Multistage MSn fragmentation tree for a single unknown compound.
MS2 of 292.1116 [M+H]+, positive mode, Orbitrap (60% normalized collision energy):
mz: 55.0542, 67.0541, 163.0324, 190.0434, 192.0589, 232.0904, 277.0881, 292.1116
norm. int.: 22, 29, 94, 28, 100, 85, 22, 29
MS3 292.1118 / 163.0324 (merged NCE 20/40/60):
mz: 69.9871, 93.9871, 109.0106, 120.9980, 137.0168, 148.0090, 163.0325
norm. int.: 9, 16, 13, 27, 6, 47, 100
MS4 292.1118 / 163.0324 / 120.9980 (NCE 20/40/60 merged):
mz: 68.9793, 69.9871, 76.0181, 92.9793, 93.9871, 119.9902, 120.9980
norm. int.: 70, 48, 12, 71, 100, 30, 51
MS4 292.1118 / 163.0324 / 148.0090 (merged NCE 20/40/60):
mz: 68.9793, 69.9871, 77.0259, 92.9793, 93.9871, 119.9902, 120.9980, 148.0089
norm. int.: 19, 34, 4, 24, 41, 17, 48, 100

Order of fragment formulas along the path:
C14H18N3O2S+, minus C6H11NO2 gives C8H7N2S+, minus C2H4N gives C6H3NS+
C14H18N3O2S+, minus C6H11NO2 gives C8H7N2S+, minus CH3 gives C7H4N2S+
FORMULA	C14H17N3O2S
SMILES	CCc1cc2c(N3CC(C)C(C(=O)O)C3)ncnc2s1
